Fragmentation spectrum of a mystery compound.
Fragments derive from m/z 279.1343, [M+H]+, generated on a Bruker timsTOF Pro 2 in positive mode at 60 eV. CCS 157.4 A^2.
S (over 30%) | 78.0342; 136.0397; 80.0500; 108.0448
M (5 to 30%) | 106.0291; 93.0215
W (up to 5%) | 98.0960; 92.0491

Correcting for [M+H]+, the parent compound comes out at 279.1343 - 1.0073 = 278.1270 Da.
18 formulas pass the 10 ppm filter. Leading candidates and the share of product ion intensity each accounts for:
C14H18N2O4 +1.3 ppm, 100%
C15H14N6 -3.5 ppm, 75%
C12H15FN6O -7.6 ppm, 100%
Fragment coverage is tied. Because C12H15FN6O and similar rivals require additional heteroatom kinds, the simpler C14H18N2O4 is chosen (+1.3 ppm; RDBE 7).
Annotated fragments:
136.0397 C7H6NO2+, loss of C7H13NO2
108.0448 C6H6NO+, loss of C8H13NO3
106.0291 C6H4NO+, loss of C8H15NO3
93.0215 C5H3NO+, loss of C9H16NO3
80.0500 C5H6N+, loss of C9H13NO4
78.0342 C5H4N+, loss of C9H15NO4
Verdict: COc1ncccc1C(=O)NC1(C(=O)O)CCCCC1 (formula C14H18N2O4).
